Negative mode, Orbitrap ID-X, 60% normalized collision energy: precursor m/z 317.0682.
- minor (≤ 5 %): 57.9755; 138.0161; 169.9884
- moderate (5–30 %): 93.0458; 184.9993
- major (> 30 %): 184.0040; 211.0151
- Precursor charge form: [M-H]-
- Top-ranked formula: C15H12F2N4S
- Functional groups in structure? benzene ring; pyridine; thiazole; aryl fluoride
- Predicted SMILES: Fc1cc(F)c2nc(NC3CN(c4ccccn4)C3)sc2c1
